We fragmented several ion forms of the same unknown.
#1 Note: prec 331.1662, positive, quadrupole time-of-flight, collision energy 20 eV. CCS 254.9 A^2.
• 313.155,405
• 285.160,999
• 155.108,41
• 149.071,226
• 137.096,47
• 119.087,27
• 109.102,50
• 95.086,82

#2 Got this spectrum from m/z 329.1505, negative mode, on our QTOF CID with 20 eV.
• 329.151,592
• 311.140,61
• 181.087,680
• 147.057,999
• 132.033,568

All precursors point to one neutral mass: 330.1589 from 331.1662 as [M+H]+, 330.1578 from 329.1505 as [M-H]-.
{"formula": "C18H22N2O4", "fragments": "from the [M-H]- precursor, 311.140 C18H19N2O3-, 181.087 C10H13O3-, 147.057 C8H7N2O-, 132.033 C7H4N2O-", "smiles": "c1(NC(=O)CC2(C(=O)O)CCCCCC2)cc(C#N)ccc1OC"}
